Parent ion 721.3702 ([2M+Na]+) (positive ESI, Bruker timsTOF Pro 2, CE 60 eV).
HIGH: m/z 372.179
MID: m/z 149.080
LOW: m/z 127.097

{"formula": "C20H23N5O", "precursor_ion": "C40H46N10NaO2+", "smiles": "Cc1cccc(-c2ccc(CNC(=O)N(C)Cc3ncnn3C)cc2)c1"}
